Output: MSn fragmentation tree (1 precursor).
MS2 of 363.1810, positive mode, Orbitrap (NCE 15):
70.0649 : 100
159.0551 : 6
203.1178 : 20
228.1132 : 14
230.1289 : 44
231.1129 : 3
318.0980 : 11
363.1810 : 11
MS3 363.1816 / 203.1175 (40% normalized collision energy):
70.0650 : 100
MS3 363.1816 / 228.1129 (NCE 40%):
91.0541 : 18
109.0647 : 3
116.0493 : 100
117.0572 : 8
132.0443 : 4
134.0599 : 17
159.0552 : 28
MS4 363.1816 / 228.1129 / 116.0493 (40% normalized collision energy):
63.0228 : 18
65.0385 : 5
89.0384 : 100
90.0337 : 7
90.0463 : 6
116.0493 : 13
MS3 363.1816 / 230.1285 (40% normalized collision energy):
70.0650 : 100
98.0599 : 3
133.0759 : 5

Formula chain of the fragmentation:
C21H23N4O2+, minus C9H8N2O gives C12H15N2O+
C21H23N4O2+, minus C8H9NO gives C13H14N3O+, minus C5H8N2O gives C8H6N+
C21H23N4O2+, minus C8H7NO gives C13H16N3O+
1. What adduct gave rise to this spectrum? [M+H]+
2. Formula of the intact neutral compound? C21H22N4O2
3. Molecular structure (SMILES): C1CC(c2nc(-c3ccccc3C)no2)N(C(=O)Nc2ccc(C)cc2)C1
